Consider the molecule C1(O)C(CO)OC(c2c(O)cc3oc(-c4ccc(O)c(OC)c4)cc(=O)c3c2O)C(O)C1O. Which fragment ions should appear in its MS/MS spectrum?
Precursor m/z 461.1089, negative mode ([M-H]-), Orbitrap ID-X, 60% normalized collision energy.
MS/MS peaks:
s (over 30%): 298.047
m (5 to 30%): 297.040, 313.071, 341.066
w (up to 5%): 284.032, 309.040, 310.048, 353.066
